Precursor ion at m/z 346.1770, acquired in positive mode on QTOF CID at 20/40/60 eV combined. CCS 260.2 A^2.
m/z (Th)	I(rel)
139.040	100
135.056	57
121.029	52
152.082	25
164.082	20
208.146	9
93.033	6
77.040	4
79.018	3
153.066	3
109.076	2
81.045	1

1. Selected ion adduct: [M+H]+
2. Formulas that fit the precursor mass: C18H23N3O4 (+2.5 ppm), C15H27N3O4S (-7.3 ppm), C16H22F3N3O2 (+9.6 ppm); 48 CHNOPSFCl formulas within 10 ppm
3. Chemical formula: C18H23N3O4
4. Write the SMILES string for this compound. Cc1oc(CNC(=O)c2cc(C3CC3)n(C(C)(C)C)n2)cc1C(=O)O
